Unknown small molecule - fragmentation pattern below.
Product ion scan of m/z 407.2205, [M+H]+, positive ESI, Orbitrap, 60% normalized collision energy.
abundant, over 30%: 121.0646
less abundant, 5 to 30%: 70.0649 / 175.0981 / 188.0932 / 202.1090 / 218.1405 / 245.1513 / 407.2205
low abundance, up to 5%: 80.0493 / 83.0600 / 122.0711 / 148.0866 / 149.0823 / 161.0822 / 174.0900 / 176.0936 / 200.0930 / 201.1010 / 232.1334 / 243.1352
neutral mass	406.2117
precursor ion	C22H27N6O2+
fragments	218.1405 C11H16N5+, 202.1090 C10H12N5+, 188.0932 C9H10N5+, 121.0646 C8H9O+, 70.0649 C4H8N+
diagnostic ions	121.0646 = methoxybenzyl
formula	C22H26N6O2
rdbe	13
groups	amide, methoxy, aniline nitrogen, benzene ring, piperazine
smiles	COc1ccc(CCC(=O)N2CCN(c3cnn4c(C5CC5)nnc4c3)CC2)cc1
name	1-(4-{3-CYCLOPROPYL-[1,2,4]TRIAZOLO[4,3-B]PYRIDAZIN-7-YL}PIPERAZIN-1-YL)-3-(4-METHOXYPHENYL)PROPAN-1-ONE
